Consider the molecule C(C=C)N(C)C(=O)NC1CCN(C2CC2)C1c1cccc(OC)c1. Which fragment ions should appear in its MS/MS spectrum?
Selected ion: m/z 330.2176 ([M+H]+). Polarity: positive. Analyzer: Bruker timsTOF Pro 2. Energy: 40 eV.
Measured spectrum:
over 30%: 216.1391 [C14H18NO+] 98.0604 [C5H8NO+]. 5 to 30%: 259.1450 [C15H19N2O2+] 202.0868 [C12H12NO2+] 201.1151 [C13H15NO+] 190.0868 [C11H12NO2+] 159.0811 [C11H11O+] 147.0807 [C10H11O+] 144.0577 121.0650 [C8H9O+] 70.0660 [C4H8N+].
